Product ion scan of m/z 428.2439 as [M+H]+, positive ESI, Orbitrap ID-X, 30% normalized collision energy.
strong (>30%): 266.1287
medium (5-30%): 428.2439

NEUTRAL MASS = 427.2372
FRAGMENTS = 266.1287 C16H16N3O+
FORMULA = C26H29N5O
GROUPS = amide, aniline nitrogen, benzene ring, piperidine, piperazine
SMILES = O=C(C1CCCN(c2ccc(-c3ccccc3)nn2)C1)N1CCN(c2ccccc2)CC1
